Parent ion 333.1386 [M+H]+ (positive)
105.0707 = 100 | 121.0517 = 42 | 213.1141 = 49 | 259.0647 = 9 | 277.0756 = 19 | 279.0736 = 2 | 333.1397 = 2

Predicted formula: C16H20N4O2S. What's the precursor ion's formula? C16H21N4O2S+. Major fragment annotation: 277.0756 C12H13N4O2S+; 259.0647 C12H11N4OS+; 105.0707 C8H9+. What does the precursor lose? C4H8 (butene) to 277.0756. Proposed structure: Cc1cccc(CS(=O)(=O)Nc2nn(C(C)(C)C)cc2C#N)c1. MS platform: Bruker timsTOF Pro 2. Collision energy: 20 eV. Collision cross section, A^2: 172.7.
